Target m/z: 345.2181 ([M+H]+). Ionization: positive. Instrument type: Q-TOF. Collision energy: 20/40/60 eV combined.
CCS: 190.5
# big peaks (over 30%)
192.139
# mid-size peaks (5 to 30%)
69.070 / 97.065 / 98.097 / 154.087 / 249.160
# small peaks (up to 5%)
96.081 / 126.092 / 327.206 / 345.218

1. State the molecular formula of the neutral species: C20H28N2O3
2. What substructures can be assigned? amide, benzene ring, piperidine
3. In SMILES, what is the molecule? C1CCC(C(=O)NCC(=O)N2CCC(COc3ccccc3)CC2)C1
4. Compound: N-{2-oxo-2-[4-(phenoxymethyl)piperidin-1-yl]ethyl}cyclopentanecarboxamide
